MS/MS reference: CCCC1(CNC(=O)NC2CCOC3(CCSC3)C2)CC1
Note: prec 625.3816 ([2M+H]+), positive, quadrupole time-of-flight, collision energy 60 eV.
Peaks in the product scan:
No.	Product m/z	I	Ion
1	74.0596	7	C3H8NO+
2	93.0707	6	C7H9+
3	97.0118	7	C5H5S+
4	105.0713	27	C8H9+
5	114.1281	100	C7H16N+
6	115.1244	7	C6H15N2+
7	122.0962	7	C8H12N+
8	127.0577	45	C7H11S+
9	157.0684	52	C8H13OS+
10	157.1333	41	C8H17N2O+
11	174.0955	88	C8H16NOS+
12	200.0733	8	C9H14NO2S+
13	295.1822	14	C16H27N2OS+
CCS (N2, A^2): 255.9
